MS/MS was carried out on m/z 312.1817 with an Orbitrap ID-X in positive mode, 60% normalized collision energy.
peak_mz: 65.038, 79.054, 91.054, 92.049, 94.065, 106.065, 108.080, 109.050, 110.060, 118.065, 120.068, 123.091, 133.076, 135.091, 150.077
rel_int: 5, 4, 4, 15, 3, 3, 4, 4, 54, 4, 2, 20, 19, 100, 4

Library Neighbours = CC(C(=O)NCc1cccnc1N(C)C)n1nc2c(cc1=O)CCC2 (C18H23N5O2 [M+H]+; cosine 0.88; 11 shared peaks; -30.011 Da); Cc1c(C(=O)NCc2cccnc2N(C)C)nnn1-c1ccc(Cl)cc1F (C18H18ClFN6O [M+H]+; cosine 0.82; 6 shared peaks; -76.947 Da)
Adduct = [M+H]+
Neutral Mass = 311.1746
Candidate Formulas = C17H21N5O (-0.6 ppm), C9H23ClFN9 (-1.5 ppm), C12H21F4N5 (+3.6 ppm), C16H25NO5 (+3.7 ppm), C14H27F2NO2S (+4.4 ppm); 10 CHNOPSFCl formulas within 5 ppm
Formula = C17H21N5O
Fragments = 135.091 C8H11N2+; 133.076 C8H9N2+; 123.091 C7H11N2+; 118.065 C8H8N+; 94.065 C6H8N+; 92.049 C6H6N+
Smiles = CN(C)c1ncccc1CNC(=O)c1ncnc2c1CCCC2
